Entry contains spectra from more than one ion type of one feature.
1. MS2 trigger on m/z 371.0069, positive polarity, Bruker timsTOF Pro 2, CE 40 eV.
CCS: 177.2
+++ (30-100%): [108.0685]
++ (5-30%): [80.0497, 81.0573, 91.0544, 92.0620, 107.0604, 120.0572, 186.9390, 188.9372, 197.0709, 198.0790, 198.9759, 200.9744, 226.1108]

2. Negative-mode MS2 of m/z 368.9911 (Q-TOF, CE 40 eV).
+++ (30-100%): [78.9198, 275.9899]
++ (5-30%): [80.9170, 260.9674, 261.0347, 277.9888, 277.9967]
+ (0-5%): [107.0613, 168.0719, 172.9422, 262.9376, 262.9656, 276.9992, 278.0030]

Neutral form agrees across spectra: 369.9996 from 371.0069 as [M+H]+, 369.9984 from 368.9911 as [M-H]-.
Predicted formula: C14H15BrN2O3S. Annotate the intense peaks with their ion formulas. from the [M-H]- precursor, 262.9376 C8H8BrO3S-, 261.0347 C12H9N2O3S-, 78.9198 Br-. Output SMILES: CCOc1cc(S(=O)(=O)Nc2ncccc2C)ccc1Br.
